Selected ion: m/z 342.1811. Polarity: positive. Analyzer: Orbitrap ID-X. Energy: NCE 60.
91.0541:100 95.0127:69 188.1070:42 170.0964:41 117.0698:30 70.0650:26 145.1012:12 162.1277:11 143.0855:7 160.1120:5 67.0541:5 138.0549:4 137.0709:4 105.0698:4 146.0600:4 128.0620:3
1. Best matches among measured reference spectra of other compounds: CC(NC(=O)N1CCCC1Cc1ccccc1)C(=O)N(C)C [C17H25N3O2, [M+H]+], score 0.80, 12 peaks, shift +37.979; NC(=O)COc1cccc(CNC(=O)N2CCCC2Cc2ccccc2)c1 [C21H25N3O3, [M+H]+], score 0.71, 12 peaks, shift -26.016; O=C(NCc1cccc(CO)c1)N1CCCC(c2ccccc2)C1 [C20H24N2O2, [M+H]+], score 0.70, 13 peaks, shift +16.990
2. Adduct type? [M+H]+
3. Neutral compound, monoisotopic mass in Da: 341.1739
4. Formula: C19H23N3O3
5. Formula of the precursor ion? C19H24N3O3+
6. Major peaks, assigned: 188.1070 C12H14NO+, 95.0127 C5H3O2+, 91.0541 C7H7+
7. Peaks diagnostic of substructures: 91.0541 = benzyl/tropylium; 70.0650 = pyrrolinium (proline/pyrrolidine immonium)
8. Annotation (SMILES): O=C(NCCNC(=O)N1CCCC1Cc1ccccc1)c1ccco1
